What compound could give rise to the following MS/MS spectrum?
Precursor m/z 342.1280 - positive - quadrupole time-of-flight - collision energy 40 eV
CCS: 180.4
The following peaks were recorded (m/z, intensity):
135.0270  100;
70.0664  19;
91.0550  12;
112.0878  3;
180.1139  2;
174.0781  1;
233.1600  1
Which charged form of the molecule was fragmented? [M+H]+
So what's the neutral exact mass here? 341.1198
Ion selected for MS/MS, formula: C18H20N3O2S+
Which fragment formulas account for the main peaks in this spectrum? 135.0270 C8H7S+, 112.0878 C5H10N3+, 91.0550 C7H7+, 70.0664 C4H8N+
The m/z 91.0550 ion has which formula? C7H7+
Which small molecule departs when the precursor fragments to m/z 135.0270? C10H13N3O2
Peaks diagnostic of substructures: 91.0550 = benzyl/tropylium; 70.0664 = pyrrolinium (proline/pyrrolidine immonium)
Which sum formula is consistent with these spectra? C18H19N3O2S
double_bond_equivalents: 11
Predicted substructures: amide, thioether, benzene ring, pyrrolidine
What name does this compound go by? 5-cyclopropyl-3-[1-(2,3-dihydro-1-benzothiophene-2-carbonyl)pyrrolidin-2-yl]-1,2,4-oxadiazole
In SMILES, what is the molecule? O=C(C1Cc2ccccc2S1)N1CCCC1c1noc(C2CC2)n1
